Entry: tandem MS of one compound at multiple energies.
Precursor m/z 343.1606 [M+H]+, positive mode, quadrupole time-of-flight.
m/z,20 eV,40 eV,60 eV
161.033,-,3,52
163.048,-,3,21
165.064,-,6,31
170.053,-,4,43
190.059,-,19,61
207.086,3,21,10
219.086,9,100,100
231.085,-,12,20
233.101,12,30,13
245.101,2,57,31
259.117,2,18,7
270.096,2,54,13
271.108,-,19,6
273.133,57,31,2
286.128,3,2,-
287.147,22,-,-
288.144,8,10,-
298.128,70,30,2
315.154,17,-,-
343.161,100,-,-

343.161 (C13H18F3N8+) rules the low-energy spectrum, and 219.086 (C8H10F3N4+) rules the high-energy one.
1. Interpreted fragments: 273.133 C12H16F3N4+, 259.117 C11H14F3N4+, 245.101 C10H12F3N4+, 233.101 C9H12F3N4+, 231.085 C9H10F3N4+, 219.086 C8H10F3N4+, 207.086 C7H10F3N4+, 190.059 C7H7F3N3+
2. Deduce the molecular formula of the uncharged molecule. C13H17F3N8
3. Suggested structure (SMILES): CN(C)c1cc(C(F)(F)F)nc(N2CCCC(c3nnn[nH]3)C2)n1
